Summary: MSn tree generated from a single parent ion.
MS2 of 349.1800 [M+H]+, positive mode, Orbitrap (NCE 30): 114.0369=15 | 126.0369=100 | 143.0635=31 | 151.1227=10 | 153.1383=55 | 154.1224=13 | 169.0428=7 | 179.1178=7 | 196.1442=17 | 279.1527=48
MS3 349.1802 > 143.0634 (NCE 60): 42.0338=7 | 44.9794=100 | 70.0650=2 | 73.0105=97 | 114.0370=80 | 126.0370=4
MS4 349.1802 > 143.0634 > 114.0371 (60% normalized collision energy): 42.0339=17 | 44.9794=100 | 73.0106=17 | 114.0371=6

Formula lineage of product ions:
C16H25N6OS+ -(C10H14N4O)-> C6H11N2S+ -(CH3N)-> C5H8NS+
1. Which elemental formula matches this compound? C16H24N6OS
2. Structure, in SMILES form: c1(C)csc(CCNC(=O)CC2(Cn3cnnn3)CCCCC2)n1
